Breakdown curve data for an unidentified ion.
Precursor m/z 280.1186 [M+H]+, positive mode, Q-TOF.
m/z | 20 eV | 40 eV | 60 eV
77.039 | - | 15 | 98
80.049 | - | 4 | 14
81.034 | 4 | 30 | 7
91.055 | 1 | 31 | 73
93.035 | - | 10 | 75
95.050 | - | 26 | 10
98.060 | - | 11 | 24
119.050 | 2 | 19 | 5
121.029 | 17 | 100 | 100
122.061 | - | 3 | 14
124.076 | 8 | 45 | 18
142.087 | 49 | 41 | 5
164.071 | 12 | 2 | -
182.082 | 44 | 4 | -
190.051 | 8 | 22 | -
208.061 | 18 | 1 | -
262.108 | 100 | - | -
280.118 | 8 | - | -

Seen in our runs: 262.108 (C14H16NO4+) tops the low-energy scan, 121.029 (C7H5O2+) tops the high-energy scan.
FORMULA	C14H17NO5
SMILES	O=C(O)c1ccc(OCCNC(=O)C2CC(O)C2)cc1
